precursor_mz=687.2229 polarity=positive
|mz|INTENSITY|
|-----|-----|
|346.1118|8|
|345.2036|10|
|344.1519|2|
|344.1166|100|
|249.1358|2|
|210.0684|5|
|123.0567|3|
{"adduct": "[2M+H]+", "formula": "C18H18ClN3O2", "fragments": "344.1166 C18H19ClN3O2+, 210.0684 C11H13ClNO+", "groups": "amide; lactam; benzene ring; pyridine; aryl chloride", "name": "2-(3-chlorophenyl)-1-methyl-5-oxo-N-[(pyridin-3-yl)methyl]pyrrolidine-3-carboxamide", "smiles": "CN1C(=O)CC(C(=O)NCc2cccnc2)C1c1cccc(Cl)c1", "instrument": "Bruker timsTOF Pro 2", "collision_energy": "40 eV", "ccs": "259.4"}
